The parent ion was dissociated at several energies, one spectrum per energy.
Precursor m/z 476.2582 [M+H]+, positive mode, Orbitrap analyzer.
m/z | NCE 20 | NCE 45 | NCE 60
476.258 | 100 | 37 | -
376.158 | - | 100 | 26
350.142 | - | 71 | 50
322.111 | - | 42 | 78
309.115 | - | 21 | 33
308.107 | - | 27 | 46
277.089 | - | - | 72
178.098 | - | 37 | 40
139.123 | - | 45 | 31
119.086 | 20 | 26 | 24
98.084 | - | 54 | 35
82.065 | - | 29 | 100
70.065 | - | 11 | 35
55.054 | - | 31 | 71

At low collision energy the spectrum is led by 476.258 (C26H31FN7O+); at high energy, 82.065 (C5H8N+) takes over.
Dominant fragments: 376.158 C21H19FN5O+; 350.142 C19H17FN5O+; 322.111 C17H13FN5O+; 277.089 C16H10FN4+; 139.123 C8H15N2+; 119.086 C9H11+; 98.084 C5H10N2+; 82.065 C5H8N+. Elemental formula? C26H30FN7O. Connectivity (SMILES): COc1cc2c(-c3cnn4cc(N5CCC(N6CCN(C)CC6)CC5)cnc34)ccnc2cc1F. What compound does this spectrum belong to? ALK2-IN-4.
